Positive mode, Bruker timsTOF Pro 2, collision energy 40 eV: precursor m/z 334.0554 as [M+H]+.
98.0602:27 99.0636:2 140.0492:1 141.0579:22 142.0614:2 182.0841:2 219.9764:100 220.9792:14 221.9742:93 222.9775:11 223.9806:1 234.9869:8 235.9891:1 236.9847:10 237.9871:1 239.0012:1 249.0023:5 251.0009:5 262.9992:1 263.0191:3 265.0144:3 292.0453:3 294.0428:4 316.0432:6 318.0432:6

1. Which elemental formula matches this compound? C15H16BrN3O
2. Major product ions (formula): 316.0432 C15H15BrN3+; 234.9869 C10H8BrN2+; 219.9764 C10H7BrN+; 141.0579 C10H7N+; 98.0602 C5H8NO+
3. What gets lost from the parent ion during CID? H2O (water) to 316.0432
4. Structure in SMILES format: C1CC(=O)NCCN1Cc1cc(Br)cc2cccnc12
